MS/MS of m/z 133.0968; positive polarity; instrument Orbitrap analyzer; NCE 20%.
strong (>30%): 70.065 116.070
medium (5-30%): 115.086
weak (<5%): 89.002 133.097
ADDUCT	[M+H]+
NEUTRAL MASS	132.0899
FORMULA	C5H12N2O2
FRAGMENTS	116.070 C5H10NO2+; 115.086 C5H11N2O+; 70.065 C4H8N+
CLASS	Carboxylic acids and derivatives / Amino acids, peptides, and analogues
NP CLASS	Amino acids and Peptides / Small peptides
SMILES	NCCCC(N)C(=O)O
NAME	L-ornithine
REPORTED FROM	Caenorhabditis elegans, Homo sapiens, Saccharomyces cerevisiae and others
